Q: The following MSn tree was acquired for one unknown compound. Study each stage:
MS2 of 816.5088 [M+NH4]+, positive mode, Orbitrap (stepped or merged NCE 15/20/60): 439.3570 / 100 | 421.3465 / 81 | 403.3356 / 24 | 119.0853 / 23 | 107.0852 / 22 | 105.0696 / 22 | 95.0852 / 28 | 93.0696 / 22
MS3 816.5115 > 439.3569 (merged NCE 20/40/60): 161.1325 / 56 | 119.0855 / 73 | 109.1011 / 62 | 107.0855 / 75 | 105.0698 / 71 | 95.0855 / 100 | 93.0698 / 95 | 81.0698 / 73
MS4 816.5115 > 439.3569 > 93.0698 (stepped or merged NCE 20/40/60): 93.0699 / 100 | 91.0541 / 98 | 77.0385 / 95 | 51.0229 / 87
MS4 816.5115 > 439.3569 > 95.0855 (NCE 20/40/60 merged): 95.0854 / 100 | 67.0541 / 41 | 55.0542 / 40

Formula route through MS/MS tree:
C42H74NO14+ -(C12H27NO12)-> C30H47O2+ -(C23H38O2)-> C7H9+
C42H74NO14+ -(C12H27NO12)-> C30H47O2+ -(C23H36O2)-> C7H11+
Molecular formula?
C42H70O14
What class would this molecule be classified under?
Lipids and lipid-like molecules > Steroids and steroid derivatives > Steroidal glycosides
Structure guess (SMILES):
CC(=CCCC(CO)C1CCC2(C)C3CCC4C(C)(C)C(OC5OC(CO)C(O)C(O)C5O)CC(O)C45CC35CCC12C)COC1OC(CO)C(O)C(O)C1O
Identity:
(24Z)-26-(Hexopyranosyloxy)-1,21-dihydroxy-9,19-cyclolanost-24-en-3-yl hexopyranoside
